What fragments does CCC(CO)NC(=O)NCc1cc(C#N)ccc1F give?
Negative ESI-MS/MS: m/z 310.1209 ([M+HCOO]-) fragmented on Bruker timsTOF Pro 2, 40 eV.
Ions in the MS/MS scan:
major [>30%]: m/z 111.0562 113.0717
moderate [5-30%]: m/z 95.0615 100.0196 118.0293 120.0256 145.0405 171.0930
minor [<5%]: m/z 131.0369 147.0554 244.1095
